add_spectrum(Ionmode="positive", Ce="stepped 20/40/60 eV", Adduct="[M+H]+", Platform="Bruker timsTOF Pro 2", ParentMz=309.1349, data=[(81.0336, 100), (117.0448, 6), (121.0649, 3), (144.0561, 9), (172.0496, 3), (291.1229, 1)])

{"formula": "C17H16N4O2", "smiles": "n1(-c2cccc(C(=O)N(Cc3ccco3)C3CC3)n2)cccn1"}
